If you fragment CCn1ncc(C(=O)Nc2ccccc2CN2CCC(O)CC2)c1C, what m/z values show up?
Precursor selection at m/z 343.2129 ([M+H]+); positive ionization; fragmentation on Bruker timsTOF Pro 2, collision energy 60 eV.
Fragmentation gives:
77.039 [9][C6H5+] 82.029 [2] 95.061 [4][C5H7N2+] 104.050 [12][C7H6N+] 109.040 [100][C5H5N2O+] 123.092 [2] 132.045 [72][C8H6NO+] 137.071 [59][C7H9N2O+]
Collision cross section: 185.9
